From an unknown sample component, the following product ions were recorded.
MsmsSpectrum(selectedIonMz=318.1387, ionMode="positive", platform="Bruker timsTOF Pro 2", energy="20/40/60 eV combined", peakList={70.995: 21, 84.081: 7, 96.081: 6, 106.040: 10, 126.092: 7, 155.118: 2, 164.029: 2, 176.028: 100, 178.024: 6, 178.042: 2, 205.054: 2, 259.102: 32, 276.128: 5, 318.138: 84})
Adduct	[M+H]+
Formula	C15H19N5OS
Smiles	CC(=O)NC1CCCN(Cc2csc(-c3ncccn3)n2)C1
